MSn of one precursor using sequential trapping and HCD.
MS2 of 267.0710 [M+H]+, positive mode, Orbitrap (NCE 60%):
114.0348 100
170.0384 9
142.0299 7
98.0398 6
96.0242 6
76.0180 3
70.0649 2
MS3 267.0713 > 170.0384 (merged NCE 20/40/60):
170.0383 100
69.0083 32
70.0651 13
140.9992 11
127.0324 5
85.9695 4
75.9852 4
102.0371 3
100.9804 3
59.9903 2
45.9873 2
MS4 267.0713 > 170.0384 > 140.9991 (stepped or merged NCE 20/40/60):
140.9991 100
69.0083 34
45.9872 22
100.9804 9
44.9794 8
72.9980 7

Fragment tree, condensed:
C11H12FN4OS+ -(C5H4FN)-> C6H8N3OS+ -(C2H5)-> C4H3N3OS+
{"formula": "C11H11FN4OS", "smiles": "CCCc1nnc(NC(=O)c2ccc(F)cn2)s1"}
